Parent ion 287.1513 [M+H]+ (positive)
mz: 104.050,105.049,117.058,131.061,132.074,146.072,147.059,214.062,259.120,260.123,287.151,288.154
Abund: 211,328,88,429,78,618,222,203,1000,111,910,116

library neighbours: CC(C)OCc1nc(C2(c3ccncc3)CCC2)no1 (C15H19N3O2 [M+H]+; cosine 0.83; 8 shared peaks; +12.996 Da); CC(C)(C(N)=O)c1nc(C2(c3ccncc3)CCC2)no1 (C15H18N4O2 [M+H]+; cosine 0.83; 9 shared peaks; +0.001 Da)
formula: C15H18N4O2
rdbe: 9
smiles: CCNC(=O)Cc1nc(C2(c3ccncc3)CCC2)no1
instrument: Bruker timsTOF Pro 2
collision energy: stepped 20/40/60 eV
